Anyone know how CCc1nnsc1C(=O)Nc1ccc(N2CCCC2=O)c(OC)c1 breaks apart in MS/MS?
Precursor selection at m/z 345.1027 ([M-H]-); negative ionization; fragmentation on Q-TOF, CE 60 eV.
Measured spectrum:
m/z (Th)	height	Ion
69.9893	49
85.0125	100
132.0334	2	C7H4N2O-
173.0716	2
185.0718	6	C11H9N2O-
201.0673	12	C11H9N2O2-
227.0827	4
CCS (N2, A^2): 188.9
